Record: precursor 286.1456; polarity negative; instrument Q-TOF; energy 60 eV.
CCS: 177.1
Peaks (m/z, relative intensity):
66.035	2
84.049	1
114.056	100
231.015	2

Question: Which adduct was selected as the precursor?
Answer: [M-H]-
Question: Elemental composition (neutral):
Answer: C17H21NO3
Question: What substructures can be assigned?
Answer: carboxylic acid, amide, benzene ring, pyrrolidine
Question: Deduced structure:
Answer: O=C(O)C1CCN(C(=O)CC2CCc3ccccc3C2)C1
